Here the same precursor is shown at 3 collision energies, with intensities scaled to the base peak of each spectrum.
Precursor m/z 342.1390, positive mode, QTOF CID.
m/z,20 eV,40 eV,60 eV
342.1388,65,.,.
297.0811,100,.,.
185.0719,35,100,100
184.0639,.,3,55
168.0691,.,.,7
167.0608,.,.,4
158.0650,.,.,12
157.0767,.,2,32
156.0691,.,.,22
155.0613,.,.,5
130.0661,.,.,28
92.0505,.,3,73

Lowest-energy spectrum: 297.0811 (C15H13N4OS+) on top. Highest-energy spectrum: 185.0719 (C11H9N2O+) on top.
Ion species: [M+H]+
Deduce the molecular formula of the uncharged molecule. C17H19N5OS
Best-matching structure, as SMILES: c1cc(C(=O)Nc2nc(CN(C)C)cs2)n(Cc2ccncc2)c1
